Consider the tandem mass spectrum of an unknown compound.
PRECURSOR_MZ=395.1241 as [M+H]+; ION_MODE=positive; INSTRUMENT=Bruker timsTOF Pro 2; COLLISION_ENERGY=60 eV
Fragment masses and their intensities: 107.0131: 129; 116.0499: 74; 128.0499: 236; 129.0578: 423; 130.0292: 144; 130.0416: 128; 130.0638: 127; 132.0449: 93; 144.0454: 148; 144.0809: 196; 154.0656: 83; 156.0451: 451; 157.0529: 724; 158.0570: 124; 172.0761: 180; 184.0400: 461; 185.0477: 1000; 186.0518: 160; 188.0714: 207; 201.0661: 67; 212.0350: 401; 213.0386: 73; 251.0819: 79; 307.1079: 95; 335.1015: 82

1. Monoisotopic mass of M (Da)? 394.1165
2. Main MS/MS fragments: 185.0477 C11H7NO2+, 184.0400 C11H6NO2+, 157.0529 C10H7NO+
3. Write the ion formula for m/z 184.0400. C11H6NO2+
4. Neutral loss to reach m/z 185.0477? C10H12NO4
5. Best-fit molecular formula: C21H18N2O6
6. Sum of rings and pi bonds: 14
7. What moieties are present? ester; lactam; methoxy; benzene ring
8. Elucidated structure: COC(=O)C12CCC(=O)N1c1ccccc1C(=O)N2c1ccc2c(c1)OCCO2
